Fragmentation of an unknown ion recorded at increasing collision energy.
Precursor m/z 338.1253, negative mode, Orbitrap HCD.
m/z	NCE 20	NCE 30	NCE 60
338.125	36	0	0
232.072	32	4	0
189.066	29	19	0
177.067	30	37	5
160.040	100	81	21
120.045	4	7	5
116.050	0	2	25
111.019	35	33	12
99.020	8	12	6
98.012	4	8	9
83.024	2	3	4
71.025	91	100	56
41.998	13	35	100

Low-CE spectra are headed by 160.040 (C9H6NO2-); high-CE spectra are headed by 41.998 (CNO-).
ADDUCT	[M-H]-
FORMULA	C17H17N5O3
SMILES	Cn1cccc1-c1noc(CNC(=O)CNC(=O)c2ccccc2)n1
